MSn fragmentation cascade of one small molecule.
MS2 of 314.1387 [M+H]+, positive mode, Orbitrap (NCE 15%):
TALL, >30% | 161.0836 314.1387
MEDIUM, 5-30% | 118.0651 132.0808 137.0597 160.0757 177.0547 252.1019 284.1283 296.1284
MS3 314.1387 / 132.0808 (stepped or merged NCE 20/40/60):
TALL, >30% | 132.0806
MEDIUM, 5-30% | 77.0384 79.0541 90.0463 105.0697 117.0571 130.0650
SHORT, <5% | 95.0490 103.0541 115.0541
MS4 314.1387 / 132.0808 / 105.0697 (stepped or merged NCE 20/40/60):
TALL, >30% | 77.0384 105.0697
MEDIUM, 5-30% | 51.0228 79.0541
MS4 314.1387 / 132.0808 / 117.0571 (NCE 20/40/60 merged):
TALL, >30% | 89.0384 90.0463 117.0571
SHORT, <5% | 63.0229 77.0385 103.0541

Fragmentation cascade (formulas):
C18H20NO4+, minus C9H10O4 gives C9H10N+, minus CHN gives C8H9+
C18H20NO4+, minus C9H10O4 gives C9H10N+, minus CH3 gives C8H7N+
formula	C18H19NO4
smiles	COc1cc(CO)ccc1OCC(=O)N1CCc2ccccc21
